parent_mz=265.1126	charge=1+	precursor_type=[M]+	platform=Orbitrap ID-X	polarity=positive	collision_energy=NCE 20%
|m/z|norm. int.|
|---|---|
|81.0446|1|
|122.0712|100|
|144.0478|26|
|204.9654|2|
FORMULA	C12H17N4OS+
PRECURSOR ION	C12H17N4OS+
FRAGMENTS	144.0478 C6H10NOS+; 122.0712 C6H8N3+
CLASS	Diazines / Pyrimidines and pyrimidine derivatives
SMILES	Cc1ncc(C[n+]2csc(CCO)c2C)c(N)n1
NAME	thiamine
REPORTED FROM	Escherichia coli, Homo sapiens, Trigonella foenum-graecum, Saccharomyces cerevisiae, among others
